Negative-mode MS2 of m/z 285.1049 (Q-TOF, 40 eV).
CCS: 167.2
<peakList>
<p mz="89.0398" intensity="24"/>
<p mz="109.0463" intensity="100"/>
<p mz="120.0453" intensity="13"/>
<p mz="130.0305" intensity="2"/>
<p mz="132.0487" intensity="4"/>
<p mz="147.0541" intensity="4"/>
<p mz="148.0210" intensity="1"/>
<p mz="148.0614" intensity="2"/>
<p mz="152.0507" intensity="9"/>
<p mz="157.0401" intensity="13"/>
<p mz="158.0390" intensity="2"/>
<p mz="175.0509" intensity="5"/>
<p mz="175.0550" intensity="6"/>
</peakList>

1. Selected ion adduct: [M-H]-
2. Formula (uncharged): C16H15FN2O2
3. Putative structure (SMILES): Cc1ccc(F)cc1C(=O)NCc1cccc(C(N)=O)c1
